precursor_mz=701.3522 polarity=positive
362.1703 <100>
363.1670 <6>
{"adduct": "[2M+Na]+", "formula": "C17H21N7O", "instrument": "Bruker timsTOF Pro 2", "collision_energy": "20/40/60 eV combined", "ccs": "257.8"}
